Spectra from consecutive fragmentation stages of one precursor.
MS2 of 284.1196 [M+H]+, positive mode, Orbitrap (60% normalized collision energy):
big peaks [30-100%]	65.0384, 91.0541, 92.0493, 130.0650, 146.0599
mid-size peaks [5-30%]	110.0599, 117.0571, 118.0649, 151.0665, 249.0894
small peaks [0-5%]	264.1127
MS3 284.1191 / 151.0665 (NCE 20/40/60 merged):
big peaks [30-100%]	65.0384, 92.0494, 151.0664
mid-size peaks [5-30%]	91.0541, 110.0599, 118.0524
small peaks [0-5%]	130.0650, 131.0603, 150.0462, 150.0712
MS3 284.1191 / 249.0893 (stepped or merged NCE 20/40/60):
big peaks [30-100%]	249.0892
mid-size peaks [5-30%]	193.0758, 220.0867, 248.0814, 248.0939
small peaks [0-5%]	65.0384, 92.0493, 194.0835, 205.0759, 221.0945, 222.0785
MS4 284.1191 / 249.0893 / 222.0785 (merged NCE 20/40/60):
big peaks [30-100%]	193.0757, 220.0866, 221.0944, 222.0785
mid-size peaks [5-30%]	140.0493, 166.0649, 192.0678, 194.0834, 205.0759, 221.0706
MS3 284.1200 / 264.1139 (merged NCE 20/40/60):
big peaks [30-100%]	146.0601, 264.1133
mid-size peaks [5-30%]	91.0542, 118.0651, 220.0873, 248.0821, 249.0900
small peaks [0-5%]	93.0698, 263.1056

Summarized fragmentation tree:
C16H15FN3O+, minus C8H7NO gives C8H8FN2+
C16H15FN3O+, minus CH4F gives C15H11N3O+, minus CHN gives C14H10N2O+
C16H15FN3O+, minus FH gives C16H14N3O+
Elemental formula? C16H14FN3O
Translate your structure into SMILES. Cc1ccccc1-n1c(CF)nc2ccc(N)cc2c1=O
What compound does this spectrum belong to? afloqualone
